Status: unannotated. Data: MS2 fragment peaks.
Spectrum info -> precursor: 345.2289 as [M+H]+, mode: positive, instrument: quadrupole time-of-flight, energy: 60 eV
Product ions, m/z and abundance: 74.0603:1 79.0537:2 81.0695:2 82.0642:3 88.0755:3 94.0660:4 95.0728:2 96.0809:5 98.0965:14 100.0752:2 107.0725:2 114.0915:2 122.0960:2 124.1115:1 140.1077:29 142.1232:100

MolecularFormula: C19H28N4O2
Identified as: 2-[4-({methyl[1-(5-phenyl-1,3,4-oxadiazol-2-yl)ethyl]amino}methyl)piperidin-1-yl]ethan-1-ol
Annotated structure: CC(c1nnc(-c2ccccc2)o1)N(C)CC1CCN(CCO)CC1
